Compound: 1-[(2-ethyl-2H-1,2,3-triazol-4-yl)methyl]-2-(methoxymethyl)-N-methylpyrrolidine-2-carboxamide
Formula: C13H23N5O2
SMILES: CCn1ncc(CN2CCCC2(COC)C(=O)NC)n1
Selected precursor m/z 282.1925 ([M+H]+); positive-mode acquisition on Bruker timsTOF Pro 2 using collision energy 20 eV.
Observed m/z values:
110.0720 (8, C5H8N3+), 191.1301 (2, C10H15N4+), 193.1457 (4, C10H17N4+), 219.1248 (2, C11H15N4O+), 223.1561 (100, C11H19N4O+), 250.1670 (12, C12H20N5O+), 282.1926 (14, C13H24N5O2+)
Collision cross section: 166.1
